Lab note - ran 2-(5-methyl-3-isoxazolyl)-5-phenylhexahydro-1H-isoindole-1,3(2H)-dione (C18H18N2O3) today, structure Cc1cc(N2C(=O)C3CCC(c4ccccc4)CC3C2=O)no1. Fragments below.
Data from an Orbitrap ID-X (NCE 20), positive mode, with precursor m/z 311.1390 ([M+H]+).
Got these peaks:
**above 30% of base peak** 311.1393 [C18H19N2O3+]
**5-30%** 125.0347 [C5H5N2O2+]
**below 5%** 99.0553 [C4H7N2O+]; 157.1013 [C12H13+]
